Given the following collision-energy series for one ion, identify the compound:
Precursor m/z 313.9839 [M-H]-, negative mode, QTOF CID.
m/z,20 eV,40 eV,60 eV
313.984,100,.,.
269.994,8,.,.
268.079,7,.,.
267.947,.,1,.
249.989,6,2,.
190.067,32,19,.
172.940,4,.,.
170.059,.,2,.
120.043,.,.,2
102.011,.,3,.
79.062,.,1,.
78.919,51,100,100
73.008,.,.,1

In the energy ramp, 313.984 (C12H10BrFNO3-) starts as the base peak and 78.919 (Br-) ends as it.
FORMULA	C12H11BrFNO3
SMILES	O=C(O)C1CCCN1C(=O)c1cc(F)cc(Br)c1
